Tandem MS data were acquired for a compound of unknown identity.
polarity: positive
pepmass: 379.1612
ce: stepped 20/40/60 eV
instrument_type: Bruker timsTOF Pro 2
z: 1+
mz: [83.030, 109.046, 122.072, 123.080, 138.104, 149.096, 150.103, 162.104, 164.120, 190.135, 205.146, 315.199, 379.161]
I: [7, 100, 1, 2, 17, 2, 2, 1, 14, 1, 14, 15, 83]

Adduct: [M+H]+
Formula: C18H23FN4O2S
Smiles: CC(C)c1ccnc(N2CCN(S(=O)(=O)Cc3ccccc3F)CC2)n1
